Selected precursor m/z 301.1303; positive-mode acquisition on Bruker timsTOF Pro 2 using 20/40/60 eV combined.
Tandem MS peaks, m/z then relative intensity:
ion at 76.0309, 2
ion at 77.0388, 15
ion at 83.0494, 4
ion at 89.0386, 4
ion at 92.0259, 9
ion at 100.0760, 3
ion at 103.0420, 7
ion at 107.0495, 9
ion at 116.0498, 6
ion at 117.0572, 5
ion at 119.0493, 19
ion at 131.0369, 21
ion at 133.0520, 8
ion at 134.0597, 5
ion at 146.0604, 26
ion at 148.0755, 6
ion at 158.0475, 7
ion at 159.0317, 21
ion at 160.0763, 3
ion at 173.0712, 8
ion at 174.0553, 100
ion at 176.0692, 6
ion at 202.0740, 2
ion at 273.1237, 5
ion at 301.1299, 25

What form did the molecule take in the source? [M+H]+
Formula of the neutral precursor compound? C15H16N4O3
Resolved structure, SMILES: COc1cccc(-n2cc(C(=O)N3C4COCC3C4)nn2)c1
Assigned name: 6-[1-(3-methoxyphenyl)-1H-1,2,3-triazole-4-carbonyl]-3-oxa-6-azabicyclo[3.1.1]heptane
